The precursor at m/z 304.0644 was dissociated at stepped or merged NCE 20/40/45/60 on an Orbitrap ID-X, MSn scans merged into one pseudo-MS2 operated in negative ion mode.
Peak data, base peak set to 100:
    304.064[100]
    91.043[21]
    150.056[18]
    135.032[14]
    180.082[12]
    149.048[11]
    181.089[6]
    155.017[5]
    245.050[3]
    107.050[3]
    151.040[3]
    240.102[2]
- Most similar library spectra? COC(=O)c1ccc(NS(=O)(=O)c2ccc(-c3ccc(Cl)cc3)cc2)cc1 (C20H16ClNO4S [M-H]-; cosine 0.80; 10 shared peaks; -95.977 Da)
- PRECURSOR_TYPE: [M-H]-
- MolecularFormula: C15H15NO4S
- Annotate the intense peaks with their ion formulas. 155.017 C7H7O2S-, 150.056 C8H8NO2-, 149.048 C8H7NO2-, 135.032 C7H5NO2-, 91.043 C6H5N-
- Class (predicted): Benzenoids > Benzene and substituted derivatives > Toluenes
- Canonical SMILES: O=S(=O)(Nc1cccc(C(=O)OC)c1)c1ccc(C)cc1
- Molecule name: MSAB
